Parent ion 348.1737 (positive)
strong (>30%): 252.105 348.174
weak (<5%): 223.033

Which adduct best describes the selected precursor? [M+H]+. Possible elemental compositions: C15H29ClF3NS (+0.8 ppm), C18H25N3O2S (-0.9 ppm), C12H24F3N3O5 (-1.1 ppm); 26 CHNOPSFCl formulas within 5 ppm. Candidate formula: C18H25N3O2S. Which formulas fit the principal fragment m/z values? 252.105 C13H18NO2S+. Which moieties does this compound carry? sulfonamide, benzene ring, piperidine, imidazole. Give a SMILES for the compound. CCc1nccn1CC1CCN(S(=O)(=O)c2ccc(C)cc2)CC1. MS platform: Orbitrap ID-X. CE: 20% (normalized).
